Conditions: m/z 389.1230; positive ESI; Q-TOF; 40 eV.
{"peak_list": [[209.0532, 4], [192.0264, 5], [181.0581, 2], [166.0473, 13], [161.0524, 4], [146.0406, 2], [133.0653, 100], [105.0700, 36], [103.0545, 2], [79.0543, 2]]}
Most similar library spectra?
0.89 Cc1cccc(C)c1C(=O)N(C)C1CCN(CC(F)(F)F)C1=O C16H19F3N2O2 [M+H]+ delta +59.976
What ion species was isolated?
[M+H]+
Chemical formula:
C19H15F3N4O2
Notes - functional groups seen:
amide; benzene ring; trifluoromethyl
Library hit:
N-(3,4-dihydro-2H-1-benzopyran-4-yl)-1-[2-(trifluoromethyl)phenyl]-1H-1,2,3-triazole-4-carboxamide
Structure, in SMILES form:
O=C(NC1CCOc2ccccc21)c1cn(-c2ccccc2C(F)(F)F)nn1
